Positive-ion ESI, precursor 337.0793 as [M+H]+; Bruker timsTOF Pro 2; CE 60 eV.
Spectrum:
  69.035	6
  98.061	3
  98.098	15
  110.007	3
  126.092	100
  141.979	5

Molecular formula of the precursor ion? C14H17N4O2S2+. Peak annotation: 126.092 C7H12NO+; 98.098 C6H12N+; 98.061 C5H8NO+; 69.035 C4H5O+. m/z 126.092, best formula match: C7H12NO+. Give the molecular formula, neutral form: C14H16N4O2S2. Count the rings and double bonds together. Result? 9. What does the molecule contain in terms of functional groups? amide, lactam, thiophene. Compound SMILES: CCC(C(=O)Nc1nc(-c2cccs2)ns1)N1CCCC1=O.
